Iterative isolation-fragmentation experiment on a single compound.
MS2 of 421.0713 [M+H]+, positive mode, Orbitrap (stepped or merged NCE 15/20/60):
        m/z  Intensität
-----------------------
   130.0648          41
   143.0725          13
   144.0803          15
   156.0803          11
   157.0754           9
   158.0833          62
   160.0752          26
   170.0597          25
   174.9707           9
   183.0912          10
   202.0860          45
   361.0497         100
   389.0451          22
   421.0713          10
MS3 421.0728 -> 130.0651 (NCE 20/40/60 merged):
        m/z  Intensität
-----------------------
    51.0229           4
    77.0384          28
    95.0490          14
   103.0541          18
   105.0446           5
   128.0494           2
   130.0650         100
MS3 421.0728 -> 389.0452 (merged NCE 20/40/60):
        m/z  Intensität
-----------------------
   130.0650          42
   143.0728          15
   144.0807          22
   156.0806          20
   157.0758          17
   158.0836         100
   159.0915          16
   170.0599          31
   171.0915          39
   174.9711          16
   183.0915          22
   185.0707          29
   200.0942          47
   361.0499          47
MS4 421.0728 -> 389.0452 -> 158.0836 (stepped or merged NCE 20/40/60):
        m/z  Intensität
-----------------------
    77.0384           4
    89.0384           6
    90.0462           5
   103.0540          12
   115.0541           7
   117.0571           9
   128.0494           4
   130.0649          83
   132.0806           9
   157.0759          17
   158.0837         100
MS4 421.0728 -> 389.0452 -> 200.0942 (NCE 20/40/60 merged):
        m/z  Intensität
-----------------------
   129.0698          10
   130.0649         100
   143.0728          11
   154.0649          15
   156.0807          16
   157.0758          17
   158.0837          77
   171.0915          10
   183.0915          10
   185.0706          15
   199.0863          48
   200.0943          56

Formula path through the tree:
C20H19Cl2N2O4+ -(C11H11Cl2NO4)-> C9H8N+
C20H19Cl2N2O4+ -(CH4O)-> C19H15Cl2N2O3+ -(C9H5Cl2O3)-> C10H10N2+
C20H19Cl2N2O4+ -(CH4O)-> C19H15Cl2N2O3+ -(C7H3Cl2O2)-> C12H12N2O+
{"formula": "C20H18Cl2N2O4", "smiles": "COC(=O)C(Cc1c[nH]c2ccccc12)NC(=O)COc1ccc(Cl)cc1Cl"}
